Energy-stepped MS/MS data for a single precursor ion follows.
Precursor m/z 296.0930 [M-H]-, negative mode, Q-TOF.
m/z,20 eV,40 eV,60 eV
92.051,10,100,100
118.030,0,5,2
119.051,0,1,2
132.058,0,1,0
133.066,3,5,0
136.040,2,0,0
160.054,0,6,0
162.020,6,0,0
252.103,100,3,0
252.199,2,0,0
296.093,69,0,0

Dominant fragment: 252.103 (C16H14NO2-) at low energy, 92.051 (C6H6N-) at high energy.
Predicted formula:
C17H15NO4
Annotated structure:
c1cc(NC(=O)Cc2ccc3c(c2)CCO3)ccc1C(=O)O
